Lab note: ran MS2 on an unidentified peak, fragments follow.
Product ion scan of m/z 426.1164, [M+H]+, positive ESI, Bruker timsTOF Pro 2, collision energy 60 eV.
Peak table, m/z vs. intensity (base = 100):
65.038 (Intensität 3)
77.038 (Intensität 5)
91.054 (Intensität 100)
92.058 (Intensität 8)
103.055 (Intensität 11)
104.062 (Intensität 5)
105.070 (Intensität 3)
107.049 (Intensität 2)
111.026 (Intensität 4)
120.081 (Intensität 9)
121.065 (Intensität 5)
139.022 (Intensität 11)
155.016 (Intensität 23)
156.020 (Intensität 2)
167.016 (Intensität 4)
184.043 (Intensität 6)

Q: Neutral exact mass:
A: 425.1079
Q: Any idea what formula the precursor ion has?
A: C18H24N3O5S2+
Q: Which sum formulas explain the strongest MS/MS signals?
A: 155.016 C7H7O2S+; 103.055 C8H7+; 91.054 C7H7+
Q: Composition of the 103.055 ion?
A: C8H7+
Q: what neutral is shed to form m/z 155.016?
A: C11H17N3O3S
Q: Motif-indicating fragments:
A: 91.054 = benzyl/tropylium, 77.038 = phenyl
Q: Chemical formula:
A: C18H23N3O5S2
Q: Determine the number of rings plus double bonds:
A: 9
Q: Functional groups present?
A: amide, sulfonamide, benzene ring
Q: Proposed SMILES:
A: Cc1ccc(S(=O)(=O)NCCC(=O)NCCc2ccc(S(N)(=O)=O)cc2)cc1
